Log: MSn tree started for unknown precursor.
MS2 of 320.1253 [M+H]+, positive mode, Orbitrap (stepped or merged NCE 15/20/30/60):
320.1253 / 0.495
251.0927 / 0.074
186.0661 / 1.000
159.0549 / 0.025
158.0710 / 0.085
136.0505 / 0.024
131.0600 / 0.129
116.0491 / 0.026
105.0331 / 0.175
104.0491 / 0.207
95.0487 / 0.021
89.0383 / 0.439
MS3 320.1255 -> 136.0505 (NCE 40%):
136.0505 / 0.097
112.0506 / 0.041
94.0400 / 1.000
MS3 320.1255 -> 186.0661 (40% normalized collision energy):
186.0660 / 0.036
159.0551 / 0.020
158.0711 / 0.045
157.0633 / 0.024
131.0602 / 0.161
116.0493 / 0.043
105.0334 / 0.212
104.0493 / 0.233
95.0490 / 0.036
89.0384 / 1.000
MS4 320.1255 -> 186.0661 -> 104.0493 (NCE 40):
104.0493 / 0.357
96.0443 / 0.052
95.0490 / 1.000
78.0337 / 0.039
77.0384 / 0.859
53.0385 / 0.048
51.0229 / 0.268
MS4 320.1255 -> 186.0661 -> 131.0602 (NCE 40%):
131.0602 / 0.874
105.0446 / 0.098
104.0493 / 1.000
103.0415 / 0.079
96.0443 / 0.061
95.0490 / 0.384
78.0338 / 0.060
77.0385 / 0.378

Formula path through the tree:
C16H14N7O+ -(C6H6N4)-> C10H8N3O+ -(C3H2N2O)-> C7H6N+
C16H14N7O+ -(C6H6N4)-> C10H8N3O+ -(C2HNO)-> C8H7N2+
FORMULA	C16H13N7O
SMILES	c1cnn2c(NC(=O)c3ccc(Cn4cncn4)cc3)ccnc12
